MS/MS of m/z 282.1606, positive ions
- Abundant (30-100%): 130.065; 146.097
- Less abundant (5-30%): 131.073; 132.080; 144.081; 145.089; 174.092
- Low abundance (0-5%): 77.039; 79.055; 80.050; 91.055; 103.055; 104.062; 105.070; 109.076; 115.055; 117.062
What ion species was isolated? [M+H]+. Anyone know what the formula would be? C17H19N3O. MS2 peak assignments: 146.097 C10H12N+, 144.081 C10H10N+, 130.065 C9H8N+. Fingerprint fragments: 91.055 = benzyl/tropylium; 77.039 = phenyl. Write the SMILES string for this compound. Cc1ccc(NCc2ccc3c(c2)CCC(=O)N3C)cn1. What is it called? 1-methyl-6-{[(6-methylpyridin-3-yl)amino]methyl}-1,2,3,4-tetrahydroquinolin-2-one. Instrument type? Bruker timsTOF Pro 2. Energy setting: 60 eV. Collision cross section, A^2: 176.8.
